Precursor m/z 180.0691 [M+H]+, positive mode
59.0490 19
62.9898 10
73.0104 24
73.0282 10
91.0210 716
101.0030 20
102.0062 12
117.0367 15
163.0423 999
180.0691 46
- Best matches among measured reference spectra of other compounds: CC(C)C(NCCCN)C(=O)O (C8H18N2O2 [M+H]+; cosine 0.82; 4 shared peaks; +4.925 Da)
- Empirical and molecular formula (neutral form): C6H13NO3S
- Key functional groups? carboxylic acid, alcohol, primary amine, thioether
- Best-matching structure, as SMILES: NC(CSCCCO)C(=O)O
- Proper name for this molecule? Fudosteine
- Instrument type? Orbitrap ID-X
- Collision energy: NCE 15%
